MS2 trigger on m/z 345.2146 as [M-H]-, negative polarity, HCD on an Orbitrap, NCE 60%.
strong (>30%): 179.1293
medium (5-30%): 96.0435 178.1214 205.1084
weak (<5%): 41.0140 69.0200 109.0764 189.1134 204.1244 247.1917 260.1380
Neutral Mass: 346.2230
Precursor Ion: C16H25N8O-
Fragments: 205.1084 C10H13N4O-; 179.1293 C9H15N4-; 178.1214 C9H14N4-; 96.0435 C3H4N4-
Formula: C16H26N8O
Rdbe: 8
Groups: amide
Smiles: CCC(C)C(C(=O)Nc1n[nH]c(CCC2CCCC2)n1)n1cnnn1
